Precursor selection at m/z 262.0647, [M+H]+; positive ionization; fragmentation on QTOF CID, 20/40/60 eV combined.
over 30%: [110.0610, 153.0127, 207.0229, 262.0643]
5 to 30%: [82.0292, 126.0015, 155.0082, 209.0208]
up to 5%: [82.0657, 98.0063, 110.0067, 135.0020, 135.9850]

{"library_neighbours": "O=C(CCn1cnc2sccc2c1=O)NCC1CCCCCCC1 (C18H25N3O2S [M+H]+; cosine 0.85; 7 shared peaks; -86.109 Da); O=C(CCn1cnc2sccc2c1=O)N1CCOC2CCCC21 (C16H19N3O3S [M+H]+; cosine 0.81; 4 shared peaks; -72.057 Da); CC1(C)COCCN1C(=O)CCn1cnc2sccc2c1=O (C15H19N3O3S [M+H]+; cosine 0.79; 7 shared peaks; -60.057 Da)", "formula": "C12H11N3O2S", "smiles": "c12ncn(CCC(=O)NCC#C)c(=O)c1ccs2"}
